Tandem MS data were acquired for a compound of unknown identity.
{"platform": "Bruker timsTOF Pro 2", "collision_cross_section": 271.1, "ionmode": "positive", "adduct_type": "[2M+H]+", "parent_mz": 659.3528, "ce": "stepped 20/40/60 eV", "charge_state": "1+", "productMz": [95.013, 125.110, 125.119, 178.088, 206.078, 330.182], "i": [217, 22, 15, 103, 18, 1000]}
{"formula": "C18H23N3O3", "name": "4-(3-cyclohexyl-1,2,4-oxadiazol-5-yl)-1-(furan-3-carbonyl)piperidine", "smiles": "O=C(c1ccoc1)N1CCC(c2nc(C3CCCCC3)no2)CC1"}
